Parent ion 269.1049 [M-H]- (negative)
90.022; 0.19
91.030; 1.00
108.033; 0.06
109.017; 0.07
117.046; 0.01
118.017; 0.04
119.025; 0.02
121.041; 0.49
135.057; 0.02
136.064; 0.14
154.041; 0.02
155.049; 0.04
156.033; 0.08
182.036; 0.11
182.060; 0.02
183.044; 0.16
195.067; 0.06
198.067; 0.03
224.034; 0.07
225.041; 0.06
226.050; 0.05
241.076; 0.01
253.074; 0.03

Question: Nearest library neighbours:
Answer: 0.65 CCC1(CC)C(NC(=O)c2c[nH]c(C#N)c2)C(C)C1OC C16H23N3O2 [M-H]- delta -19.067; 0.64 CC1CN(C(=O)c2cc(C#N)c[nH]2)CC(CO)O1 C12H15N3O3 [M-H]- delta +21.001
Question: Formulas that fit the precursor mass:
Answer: C14H14N4O2 (+1.9 ppm), C10H19FO7 (+2.6 ppm), C13H19ClN2O2 (-4.9 ppm), C8H16F2N4O4 (-6.6 ppm), C9H20FN2O4P (-8.5 ppm); 22 CHNOPSFCl formulas within 10 ppm
Question: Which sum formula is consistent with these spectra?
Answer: C14H14N4O2
Question: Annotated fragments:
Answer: 224.034 C11H4N4O2-; 136.064 C7H8N2O-; 121.041 C6H5N2O-; 91.030 C5H3N2-; 90.022 C5H2N2-
Question: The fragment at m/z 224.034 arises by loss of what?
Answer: C3H9
Question: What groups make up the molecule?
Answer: amide; methoxy; nitrile; pyridine
Question: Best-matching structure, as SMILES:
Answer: CCN(C(=O)c1cc(C#N)c[nH]1)c1ccc(OC)nc1
Question: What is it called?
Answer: 4-cyano-N-ethyl-N-(6-methoxypyridin-3-yl)-1H-pyrrole-2-carboxamide
Question: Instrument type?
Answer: Bruker timsTOF Pro 2
Question: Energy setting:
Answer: 40 eV
Question: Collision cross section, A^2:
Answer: 164.9
